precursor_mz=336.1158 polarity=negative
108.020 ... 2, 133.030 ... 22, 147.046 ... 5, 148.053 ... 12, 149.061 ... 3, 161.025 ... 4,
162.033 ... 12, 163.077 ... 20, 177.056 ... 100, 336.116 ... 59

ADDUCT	[M-H]-
FORMULA	C16H17F2N3O3
SMILES	COc1ccc2c(c1)OCC(C(=O)Nc1cnn(CC(F)F)c1)C2
INSTRUMENT	Bruker timsTOF Pro 2
COLLISION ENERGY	stepped 20/40/60 eV
CCS	195.3
